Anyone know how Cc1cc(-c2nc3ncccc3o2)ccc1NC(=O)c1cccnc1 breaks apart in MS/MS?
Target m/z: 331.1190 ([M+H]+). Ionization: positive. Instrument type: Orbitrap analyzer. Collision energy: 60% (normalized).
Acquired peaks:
78.034 49
106.028 100
112.039 45
159.044 32
161.060 26
220.087 29
238.098 38
252.077 32
